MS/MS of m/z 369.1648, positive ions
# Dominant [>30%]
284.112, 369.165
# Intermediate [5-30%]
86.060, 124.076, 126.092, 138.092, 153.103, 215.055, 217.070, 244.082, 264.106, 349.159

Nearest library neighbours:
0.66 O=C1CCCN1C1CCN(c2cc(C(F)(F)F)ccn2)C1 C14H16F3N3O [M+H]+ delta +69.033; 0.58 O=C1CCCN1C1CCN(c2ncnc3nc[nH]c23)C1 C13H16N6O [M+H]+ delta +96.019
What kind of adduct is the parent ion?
[M+H]+
Formula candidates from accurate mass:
C16H19F3N6O (+0.8 ppm), C17H30ClFO3S (-3.5 ppm), C15H24ClF3N4O (-4.2 ppm), C11H25F4N4O3P (-6.8 ppm); 82 CHNOPSFCl formulas within 10 ppm
Which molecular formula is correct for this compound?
C16H19F3N6O
Assign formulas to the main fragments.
349.159 C16H19F2N6O+, 284.112 C12H13F3N5+, 244.082 C9H9F3N5+, 217.070 C8H8F3N4+, 86.060 C4H8NO+
Losses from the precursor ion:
FH (hydrogen fluoride) to 349.159
Predicted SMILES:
Cc1c(N2CCC(N3CCCC3=O)C2)nn2c(C(F)(F)F)nnc2c1C
Instrument:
Bruker timsTOF Pro 2
Which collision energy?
40 eV
CCS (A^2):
177.6
